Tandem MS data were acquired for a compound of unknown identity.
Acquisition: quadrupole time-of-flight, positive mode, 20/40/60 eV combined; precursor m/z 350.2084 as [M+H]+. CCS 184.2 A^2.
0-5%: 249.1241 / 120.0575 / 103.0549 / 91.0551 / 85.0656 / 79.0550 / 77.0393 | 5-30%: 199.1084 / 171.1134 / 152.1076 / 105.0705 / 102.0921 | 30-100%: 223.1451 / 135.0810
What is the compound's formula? C18H27N3O4
Putative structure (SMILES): COc1ccc(CCNC(=O)C(C)NC(=O)NCC2CCCO2)cc1
